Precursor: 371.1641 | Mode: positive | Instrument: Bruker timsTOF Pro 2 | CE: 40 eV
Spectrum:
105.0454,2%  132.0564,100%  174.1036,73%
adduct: [M+H]+
formula: C20H23ClN4O
smiles: CC(C)n1ncc2cc(CN3CCC(Oc4ccccc4Cl)C3)cnc21
